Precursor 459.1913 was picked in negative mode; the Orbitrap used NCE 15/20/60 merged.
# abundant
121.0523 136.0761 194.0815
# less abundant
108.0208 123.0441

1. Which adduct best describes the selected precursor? [M+HCOO]-
2. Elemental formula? C26H26N2O3
3. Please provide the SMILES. COc1ccc(OCC(=O)N(C)C(c2ccc(C)cc2)c2c[nH]c3ccccc23)cc1
